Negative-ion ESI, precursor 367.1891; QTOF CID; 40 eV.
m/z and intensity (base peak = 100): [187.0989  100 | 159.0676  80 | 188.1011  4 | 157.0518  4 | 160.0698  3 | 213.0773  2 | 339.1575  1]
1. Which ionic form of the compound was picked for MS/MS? [M-H]-
2. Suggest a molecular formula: C19H24N6O2
3. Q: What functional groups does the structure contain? amide; pyridine
4. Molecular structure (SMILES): CCCc1noc(CCCC(=O)Nc2ccc3nnc(C4CCC4)n3c2)n1
5. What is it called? N-{3-cyclobutyl-[1,2,4]triazolo[4,3-a]pyridin-6-yl}-4-(3-propyl-1,2,4-oxadiazol-5-yl)butanamide
